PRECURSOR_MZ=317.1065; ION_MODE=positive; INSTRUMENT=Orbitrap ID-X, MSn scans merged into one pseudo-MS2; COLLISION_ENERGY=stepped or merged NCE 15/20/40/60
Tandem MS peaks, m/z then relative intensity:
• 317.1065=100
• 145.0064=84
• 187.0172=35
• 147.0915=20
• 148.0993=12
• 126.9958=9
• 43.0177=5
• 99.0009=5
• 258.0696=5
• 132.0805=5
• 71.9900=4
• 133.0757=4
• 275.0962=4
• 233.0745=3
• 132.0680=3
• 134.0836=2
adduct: [M+H]+
formula: C15H16N4O2S
smiles: s1cc(C(=O)Nc2ccc3c(c2)N(C)CC3)nc1NC(C)=O
